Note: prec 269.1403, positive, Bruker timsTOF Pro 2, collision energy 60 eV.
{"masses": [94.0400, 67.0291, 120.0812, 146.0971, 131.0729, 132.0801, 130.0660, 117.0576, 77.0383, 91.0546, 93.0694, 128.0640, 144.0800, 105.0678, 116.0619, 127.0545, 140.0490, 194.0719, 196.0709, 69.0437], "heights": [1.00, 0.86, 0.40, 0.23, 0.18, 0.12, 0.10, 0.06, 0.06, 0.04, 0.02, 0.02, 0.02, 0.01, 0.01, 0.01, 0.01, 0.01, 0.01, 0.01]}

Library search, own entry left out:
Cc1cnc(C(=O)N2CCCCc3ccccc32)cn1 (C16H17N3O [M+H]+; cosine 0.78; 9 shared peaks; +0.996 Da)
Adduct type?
[M+H]+
Candidate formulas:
C7H18ClFN8 (+1.2 ppm), C15H16N4O (+2.3 ppm), C9H18F2N4O3 (-6.2 ppm), C14H20O5 (+7.3 ppm), C8H13FN10 (+8.0 ppm); 17 CHNOPSFCl formulas within 10 ppm
Best-fit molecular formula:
C15H16N4O
Rings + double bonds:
10
Structure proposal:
Cc1ccc2c(c1)N(C(=O)c1nccnc1N)CCC2
Best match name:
3-(7-methyl-1,2,3,4-tetrahydroquinoline-1-carbonyl)pyrazin-2-amine
